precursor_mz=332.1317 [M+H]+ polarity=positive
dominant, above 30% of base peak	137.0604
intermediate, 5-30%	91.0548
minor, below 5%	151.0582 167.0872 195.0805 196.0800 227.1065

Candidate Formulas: C18H21NO3S (+0.6 ppm), C19H14FN5 (+3.3 ppm), C12H23F2NO5S (-6.3 ppm), C9H20F2N5O4P (+7.0 ppm); 54 CHNOPSFCl formulas within 10 ppm
Formula: C18H21NO3S
Diagnostic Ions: 91.0548 = benzyl/tropylium
Smiles: COc1cc(CNC(=O)C(C)SCc2ccccc2)ccc1O
Instrument: Bruker timsTOF Pro 2
Collision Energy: 20 eV
Ccs: 259.9
